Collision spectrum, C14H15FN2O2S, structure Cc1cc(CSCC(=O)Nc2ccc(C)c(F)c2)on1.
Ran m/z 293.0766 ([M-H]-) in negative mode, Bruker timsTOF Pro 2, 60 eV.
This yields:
+++ [> 30 %]: 124.057 [C7H7FN-] | ++ [5–30 %]: 103.041 [C7H5N-] / 104.050 [C7H6N-]
Collision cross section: 176.9
